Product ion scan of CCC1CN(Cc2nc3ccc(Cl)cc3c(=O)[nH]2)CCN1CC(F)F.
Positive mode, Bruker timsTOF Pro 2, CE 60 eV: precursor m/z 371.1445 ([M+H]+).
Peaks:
strong (>30%): 111.092 [C6H11N2+] 162.097 [C7H12F2N2+]
medium (5-30%): 97.076 98.097 [C6H12N+] 108.062 [C4H8F2N+] 148.094 [C7H12F2N+] 163.006 163.990 [C8H3ClNO+] 166.006 181.017 [C8H6ClN2O+]
weak (<5%): 82.065 [C5H8N+] 88.056 [C4H7FN+] 92.031 [C3H4F2N+] 106.046 [C4H6F2N+] 149.089 [C6H11F2N2+] 191.136 [C9H17F2N2+]
Collision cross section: 186.2
